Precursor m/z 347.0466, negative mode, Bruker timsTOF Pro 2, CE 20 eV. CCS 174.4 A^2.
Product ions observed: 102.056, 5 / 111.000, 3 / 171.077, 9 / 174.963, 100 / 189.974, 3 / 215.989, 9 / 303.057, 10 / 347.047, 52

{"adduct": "[M-H]-", "formula": "C13H17ClN2O5S", "name": "2-[2-(4-chlorobenzenesulfonamido)propanamido]butanoic acid", "smiles": "CCC(NC(=O)C(C)NS(=O)(=O)c1ccc(Cl)cc1)C(=O)O"}
